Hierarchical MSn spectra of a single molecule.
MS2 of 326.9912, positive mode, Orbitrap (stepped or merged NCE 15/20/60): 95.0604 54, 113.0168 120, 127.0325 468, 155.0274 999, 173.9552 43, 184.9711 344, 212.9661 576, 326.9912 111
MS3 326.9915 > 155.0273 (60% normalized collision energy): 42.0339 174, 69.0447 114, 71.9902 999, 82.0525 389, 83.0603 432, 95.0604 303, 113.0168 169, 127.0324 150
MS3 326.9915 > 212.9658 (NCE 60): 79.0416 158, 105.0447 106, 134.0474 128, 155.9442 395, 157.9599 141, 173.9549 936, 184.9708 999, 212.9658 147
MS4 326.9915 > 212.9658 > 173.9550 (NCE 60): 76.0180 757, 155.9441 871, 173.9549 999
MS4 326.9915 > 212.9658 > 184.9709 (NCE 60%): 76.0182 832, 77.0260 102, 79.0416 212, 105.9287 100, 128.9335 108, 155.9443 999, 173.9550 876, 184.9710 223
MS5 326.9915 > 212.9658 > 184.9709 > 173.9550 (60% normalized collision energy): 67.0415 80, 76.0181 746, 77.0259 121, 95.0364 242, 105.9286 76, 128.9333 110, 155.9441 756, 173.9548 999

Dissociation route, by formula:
C11H12BrN4OS+ -(C5H5BrN2)-> C6H7N2OS+
C11H12BrN4OS+ -(C4H6N2S)-> C7H6BrN2O+ -(C2HN)-> C5H5BrNO+
C11H12BrN4OS+ -(C4H6N2S)-> C7H6BrN2O+ -(CO)-> C6H6BrN2+
Question: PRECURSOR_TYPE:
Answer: [M+H]+
Question: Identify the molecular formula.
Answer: C11H11BrN4OS
Question: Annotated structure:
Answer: Cn1ccnc1SCC(=O)Nc1ccc(Br)cn1
Question: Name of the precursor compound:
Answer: N-(5-bromopyridin-2-yl)-2-[(1-methyl-1H-imidazol-2-yl)sulfanyl]acetamide
